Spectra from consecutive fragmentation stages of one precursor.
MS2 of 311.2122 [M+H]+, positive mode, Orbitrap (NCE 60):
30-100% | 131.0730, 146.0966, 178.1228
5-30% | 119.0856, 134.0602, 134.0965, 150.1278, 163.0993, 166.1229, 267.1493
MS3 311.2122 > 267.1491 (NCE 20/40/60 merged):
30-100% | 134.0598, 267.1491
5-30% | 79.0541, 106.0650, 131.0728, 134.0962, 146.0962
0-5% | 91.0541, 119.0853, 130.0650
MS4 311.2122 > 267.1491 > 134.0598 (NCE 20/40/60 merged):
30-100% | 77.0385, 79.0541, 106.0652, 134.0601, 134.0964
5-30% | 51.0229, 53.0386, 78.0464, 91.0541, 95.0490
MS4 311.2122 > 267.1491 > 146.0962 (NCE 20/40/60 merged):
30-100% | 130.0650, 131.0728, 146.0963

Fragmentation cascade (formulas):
C20H27N2O+ -(C3H8)-> C17H19N2O+ -(C9H11N)-> C8H8NO+
C20H27N2O+ -(C3H8)-> C17H19N2O+ -(C7H7NO)-> C10H12N+
- So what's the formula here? C20H26N2O
- Output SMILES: CCN(CC)c1ccc(C=Nc2c(C)cc(C)cc2C)c(O)c1
